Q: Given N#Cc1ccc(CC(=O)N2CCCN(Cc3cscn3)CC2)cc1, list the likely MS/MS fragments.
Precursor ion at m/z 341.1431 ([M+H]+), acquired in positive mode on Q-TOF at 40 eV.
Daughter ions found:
70.9950: I = 12; 98.0061: I = 100 (C4H4NS+); 116.0498: I = 22 (C8H6N+); 127.0330: I = 9 (C5H7N2S+); 141.0486: I = 11 (C6H9N2S+); 153.0486: I = 4 (C7H9N2S+); 155.0642: I = 9 (C7H11N2S+); 198.1063: I = 20 (C9H16N3S+); 201.1026: I = 24 (C12H13N2O+); 213.1032: I = 6 (C13H13N2O+); 227.1182: I = 4 (C14H15N2O+)
CCS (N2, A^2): 175.4
